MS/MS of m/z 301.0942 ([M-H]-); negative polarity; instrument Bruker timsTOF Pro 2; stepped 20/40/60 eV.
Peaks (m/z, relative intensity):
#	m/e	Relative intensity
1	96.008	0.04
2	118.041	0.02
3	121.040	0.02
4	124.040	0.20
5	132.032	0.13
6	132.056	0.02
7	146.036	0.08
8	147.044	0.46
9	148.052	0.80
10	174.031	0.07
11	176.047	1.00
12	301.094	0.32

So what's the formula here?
C14H14N4O4
SMILES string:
NC(=O)C1CCC1C(=O)Nc1nc2cc3c(cc2[nH]1)OCO3
